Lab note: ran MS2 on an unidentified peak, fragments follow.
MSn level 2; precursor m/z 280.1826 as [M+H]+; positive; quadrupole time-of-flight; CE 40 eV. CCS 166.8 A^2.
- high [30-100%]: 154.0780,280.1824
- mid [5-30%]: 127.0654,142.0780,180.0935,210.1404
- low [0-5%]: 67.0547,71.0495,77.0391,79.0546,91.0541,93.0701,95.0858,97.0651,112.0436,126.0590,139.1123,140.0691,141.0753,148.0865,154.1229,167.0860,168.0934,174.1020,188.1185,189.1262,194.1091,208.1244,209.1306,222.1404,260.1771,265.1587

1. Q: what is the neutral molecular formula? C15H22FN3O
2. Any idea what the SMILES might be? CCc1ncnc(N2CCC(C3CCCO3)CC2)c1F
